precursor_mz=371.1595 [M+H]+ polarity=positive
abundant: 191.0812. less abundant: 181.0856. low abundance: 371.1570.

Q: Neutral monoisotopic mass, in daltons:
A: 370.1529
Q: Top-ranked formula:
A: C20H22N2O5
Q: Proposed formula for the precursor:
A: C20H23N2O5+
Q: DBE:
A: 11
Q: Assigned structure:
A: C(=O)(CCNc1ccc2c(c1)OC(C)C(=O)N2)c1ccc(OC)c(OC)c1
Q: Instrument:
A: Orbitrap ID-X
Q: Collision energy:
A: NCE 15
